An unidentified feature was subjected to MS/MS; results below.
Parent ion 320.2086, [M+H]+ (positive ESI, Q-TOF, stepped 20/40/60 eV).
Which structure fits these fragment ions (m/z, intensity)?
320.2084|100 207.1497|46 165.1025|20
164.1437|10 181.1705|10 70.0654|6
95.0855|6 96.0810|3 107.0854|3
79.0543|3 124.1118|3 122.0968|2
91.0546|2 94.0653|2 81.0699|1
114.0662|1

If [M+H]+ is correct, the neutral compound is 320.2086 - 1.0073 = 319.2013 Da.
formula_candidates=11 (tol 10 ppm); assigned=C16H25N5O2; error=+1.6 ppm; rdbe=7
Fragment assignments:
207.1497 C12H19N2O+, loss of C4H7N3O
181.1705 C11H21N2+, loss of C5H5N3O2
165.1025 C9H13N2O+, loss of C7H13N3O
164.1437 C11H18N+, loss of C5H8N4O2
70.0654 C4H8N+, loss of C12H18N4O2
Pretty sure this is 1-{3-cyclopropyl-3-azabicyclo[3.3.1]nonan-9-yl}-3-[(3-methyl-1,2,4-oxadiazol-5-yl)methyl]urea, C16H25N5O2, SMILES Cc1noc(CNC(=O)NC2C3CCCC2CN(C2CC2)C3)n1.
